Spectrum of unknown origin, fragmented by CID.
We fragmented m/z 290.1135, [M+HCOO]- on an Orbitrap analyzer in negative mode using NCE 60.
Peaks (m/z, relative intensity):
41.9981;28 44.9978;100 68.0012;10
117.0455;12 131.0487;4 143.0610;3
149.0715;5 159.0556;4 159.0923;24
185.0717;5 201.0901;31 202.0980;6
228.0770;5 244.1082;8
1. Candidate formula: C13H15N3O2
2. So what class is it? Anilides
3. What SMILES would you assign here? CC(=O)Nc1ccc(C2=NNC(=O)CC2C)cc1
